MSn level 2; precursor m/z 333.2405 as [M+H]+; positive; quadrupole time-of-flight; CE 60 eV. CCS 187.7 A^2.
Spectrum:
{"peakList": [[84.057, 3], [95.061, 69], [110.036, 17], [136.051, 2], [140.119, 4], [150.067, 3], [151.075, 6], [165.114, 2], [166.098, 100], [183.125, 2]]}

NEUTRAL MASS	332.2325
PRECURSOR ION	C17H29N6O+
FORMULA	C17H28N6O
RDBE	7
SMILES	Cc1n[nH]cc1CNC(=O)Nc1cc(C(C)(C)C)nn1C(C)(C)C
